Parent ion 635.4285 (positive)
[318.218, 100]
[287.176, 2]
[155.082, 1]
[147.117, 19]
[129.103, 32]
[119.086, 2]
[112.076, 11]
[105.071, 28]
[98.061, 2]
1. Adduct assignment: [2M+H]+
2. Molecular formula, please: C18H27N3O2
3. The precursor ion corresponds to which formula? C36H55N6O4+
4. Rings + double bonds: 7
5. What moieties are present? lactam, urea, benzene ring
6. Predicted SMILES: CC(C)Cc1ccccc1CNC(=O)NC1CCC(=O)N(C)C1
7. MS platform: Bruker timsTOF Pro 2
8. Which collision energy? 20/40/60 eV combined
9. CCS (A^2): 247.3
